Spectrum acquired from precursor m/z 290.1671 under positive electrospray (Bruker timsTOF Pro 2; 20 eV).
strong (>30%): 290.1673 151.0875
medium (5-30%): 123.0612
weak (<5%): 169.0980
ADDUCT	[M+H]+
CANDIDATE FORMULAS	C16H20FN3O (+2.7 ppm), C19H19N3 (+6.7 ppm), C9H17F2N9 (+8.0 ppm); 13 CHNOPSFCl formulas within 10 ppm
FORMULA	C16H20FN3O
FRAGMENTS	151.0875 C8H11N2O+, 123.0612 C8H8F+
RDBE	8
SMILES	CC(C)Cc1cc(C(=O)NCCc2ccc(F)cc2)[nH]n1
